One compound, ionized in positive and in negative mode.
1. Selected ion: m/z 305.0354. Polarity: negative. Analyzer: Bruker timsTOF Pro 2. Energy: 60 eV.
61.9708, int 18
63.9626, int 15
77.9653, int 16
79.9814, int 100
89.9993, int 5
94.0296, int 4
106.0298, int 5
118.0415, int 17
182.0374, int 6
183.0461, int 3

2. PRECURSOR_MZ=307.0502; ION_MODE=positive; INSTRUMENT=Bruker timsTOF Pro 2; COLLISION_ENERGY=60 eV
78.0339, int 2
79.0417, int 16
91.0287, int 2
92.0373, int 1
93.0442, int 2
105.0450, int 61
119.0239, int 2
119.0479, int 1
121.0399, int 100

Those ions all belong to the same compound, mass 306.0427 from 305.0354 as [M-H]-; 306.0429 from 307.0502 as [M+H]+.
formula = C12H10N4O4S
fragments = from the [M+H]+ precursor, 121.0399 C6H5N2O+; 105.0450 C6H5N2+; 79.0417 C5H5N+
smiles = Cc1oc(-c2nc(-c3ccncc3)no2)cc1S(N)(=O)=O
